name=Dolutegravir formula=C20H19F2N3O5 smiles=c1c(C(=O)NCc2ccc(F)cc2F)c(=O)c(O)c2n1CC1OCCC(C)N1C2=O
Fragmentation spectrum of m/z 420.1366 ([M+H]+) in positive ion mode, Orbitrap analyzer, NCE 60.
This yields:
strong (>30%): 127.0352 295.0927
medium (5-30%): 114.0912 177.0296 267.0975 233.0921 154.0134 249.0869 200.0189
weak (<5%): 195.0400 223.0350 44.0494 86.0599 138.0185 277.0825
